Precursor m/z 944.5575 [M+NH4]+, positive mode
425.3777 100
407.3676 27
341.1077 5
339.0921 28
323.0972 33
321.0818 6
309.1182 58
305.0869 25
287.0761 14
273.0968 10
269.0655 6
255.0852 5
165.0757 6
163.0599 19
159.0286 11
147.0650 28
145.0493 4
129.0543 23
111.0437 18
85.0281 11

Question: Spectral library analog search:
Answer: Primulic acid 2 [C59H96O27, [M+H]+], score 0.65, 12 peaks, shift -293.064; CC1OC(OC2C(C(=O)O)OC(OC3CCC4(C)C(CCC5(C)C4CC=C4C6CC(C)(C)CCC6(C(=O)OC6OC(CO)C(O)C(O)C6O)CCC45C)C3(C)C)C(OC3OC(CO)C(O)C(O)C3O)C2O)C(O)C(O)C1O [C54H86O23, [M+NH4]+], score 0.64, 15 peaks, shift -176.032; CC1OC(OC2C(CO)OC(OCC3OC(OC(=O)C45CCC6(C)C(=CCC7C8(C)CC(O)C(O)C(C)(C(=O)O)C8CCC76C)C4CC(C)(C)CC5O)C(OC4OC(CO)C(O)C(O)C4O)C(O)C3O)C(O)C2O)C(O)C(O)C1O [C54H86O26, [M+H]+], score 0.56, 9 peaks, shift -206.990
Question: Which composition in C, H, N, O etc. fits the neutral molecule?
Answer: C48H78O17
Question: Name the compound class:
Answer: Prenol lipids / Terpene glycosides
Question: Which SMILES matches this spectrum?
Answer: CC1OC(OC2C(OC3C(OC4CCC5(C)C(CCC6(C)C5CC=C5C7CC(C)(C)CC(O)C7(C)CCC56C)C4(C)C)OC(C(=O)O)C(O)C3O)OC(CO)C(O)C2O)C(O)C(O)C1O
Question: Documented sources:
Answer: Pueraria montana, Abrus precatorius
Question: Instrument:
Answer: Orbitrap ID-X
Question: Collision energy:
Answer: NCE 15
